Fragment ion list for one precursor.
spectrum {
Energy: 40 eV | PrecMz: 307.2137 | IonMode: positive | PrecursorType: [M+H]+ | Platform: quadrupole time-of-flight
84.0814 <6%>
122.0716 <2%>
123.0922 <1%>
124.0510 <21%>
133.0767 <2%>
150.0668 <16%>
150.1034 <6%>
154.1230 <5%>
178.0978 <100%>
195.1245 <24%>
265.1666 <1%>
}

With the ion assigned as [M+H]+, the free molecule has mass 307.2137 - 1.0073 = 306.2064.
At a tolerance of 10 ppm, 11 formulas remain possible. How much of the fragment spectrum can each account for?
C14H31N2O3P -2.6 ppm, 98%
C16H26N4O2 +2.8 ppm, 100%
C15H31ClN2O2 -3.2 ppm, 95%
C11H27ClN8 +5.6 ppm, 94%
Parsimony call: C16H26N4O2 (+2.8 ppm, RDBE 6) beats C14H31N2O3P, which covers the fragments equally but needs more heteroatom kinds.
Going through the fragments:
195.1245 C9H15N4O+, loss of C7H12O
178.0978 C9H12N3O+, loss of C7H15NO
150.1034 C8H12N3+, loss of C8H15NO2
150.0668 C7H8N3O+, loss of C9H19NO
124.0510 C5H6N3O+, loss of C11H21NO
Possible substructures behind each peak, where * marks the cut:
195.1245 *NC1CCCN(c2cncc(O*)n2)C1
150.0668 *N(*)c1cncc(OC(C)C)n1
Taken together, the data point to N-{1-[6-(propan-2-yloxy)pyrazin-2-yl]piperidin-3-yl}butanamide (C16H26N4O2; CCCC(=O)NC1CCCN(c2cncc(OC(C)C)n2)C1).
